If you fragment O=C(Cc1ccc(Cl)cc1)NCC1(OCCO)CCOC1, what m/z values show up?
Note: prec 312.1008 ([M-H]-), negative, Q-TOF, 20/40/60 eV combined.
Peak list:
30-100%: 94.0299 [C5H4NO-] 125.0170 [C7H6Cl-] 312.1011 [C15H19ClNO4-]
5-30%: 186.0772 [C8H12NO4-] 250.0649 [C13H13ClNO2-]
0-5%: 99.0447 [C5H7O2-] 124.0401 [C6H6NO2-] 142.0510 [C6H8NO3-]
